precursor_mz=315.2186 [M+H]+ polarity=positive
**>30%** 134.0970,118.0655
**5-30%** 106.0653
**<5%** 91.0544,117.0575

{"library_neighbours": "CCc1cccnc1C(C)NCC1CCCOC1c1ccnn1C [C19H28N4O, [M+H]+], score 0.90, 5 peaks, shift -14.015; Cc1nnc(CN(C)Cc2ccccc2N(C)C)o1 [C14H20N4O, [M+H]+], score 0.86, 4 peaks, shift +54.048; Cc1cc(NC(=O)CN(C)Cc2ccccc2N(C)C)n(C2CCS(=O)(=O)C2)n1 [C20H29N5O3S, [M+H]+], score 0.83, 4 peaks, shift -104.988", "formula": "C18H26N4O", "precursor_ion": "C18H27N4O+", "rdbe": "8", "smiles": "CCc1cccnc1C(C)NCC1CCOC1c1cnn(C)c1", "name": "rac-[1-(3-ethylpyridin-2-yl)ethyl]({[(2R,3S)-2-(1-methyl-1H-pyrazol-4-yl)oxolan-3-yl]methyl})amine", "instrument": "Bruker timsTOF Pro 2", "collision_energy": "60 eV", "ccs": "178.4"}
